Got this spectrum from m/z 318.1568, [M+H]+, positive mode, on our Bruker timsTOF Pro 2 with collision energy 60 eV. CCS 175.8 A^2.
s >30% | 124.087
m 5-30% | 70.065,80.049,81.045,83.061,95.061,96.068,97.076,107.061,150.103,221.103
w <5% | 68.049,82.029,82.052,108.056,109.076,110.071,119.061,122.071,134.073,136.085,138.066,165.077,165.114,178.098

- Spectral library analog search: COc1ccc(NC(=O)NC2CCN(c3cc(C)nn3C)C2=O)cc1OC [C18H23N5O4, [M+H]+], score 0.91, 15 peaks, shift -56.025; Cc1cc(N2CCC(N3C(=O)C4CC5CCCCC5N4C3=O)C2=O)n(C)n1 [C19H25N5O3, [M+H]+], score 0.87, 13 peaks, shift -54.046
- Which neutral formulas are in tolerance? C8H25ClN7O2P (-0.2 ppm), C15H19N5O3 (+2.3 ppm), C12H26ClF2N3S (-2.8 ppm), C15H19F4N3 (-6.3 ppm), C12H23N5O3S (-8.3 ppm); 31 CHNOPSFCl formulas within 10 ppm
- Which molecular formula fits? C15H19N5O3
- For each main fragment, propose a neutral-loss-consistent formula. 124.087 C6H10N3+; 96.068 C5H8N2+; 95.061 C5H7N2+; 83.061 C4H7N2+; 80.049 C5H6N+
- Key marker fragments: 70.065 = pyrrolinium (proline/pyrrolidine immonium)
- Deduced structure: Cc1cc(N2CCC(N3C(=O)C4CCCN4C3=O)C2=O)n(C)n1
